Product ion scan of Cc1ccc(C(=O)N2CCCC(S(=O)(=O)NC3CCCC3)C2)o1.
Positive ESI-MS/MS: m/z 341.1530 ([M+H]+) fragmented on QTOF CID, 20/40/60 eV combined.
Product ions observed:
-----
84.0808(2) C5H10N+
109.0288(100) C6H5O2+
191.0491(5)
192.1027(30) C11H14NO2+
256.0646(28) C11H14NO4S+
258.0621(2)
273.0911(4) C11H17N2O4S+
341.1530(11) C16H25N2O4S+
-----
CCS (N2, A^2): 178.8
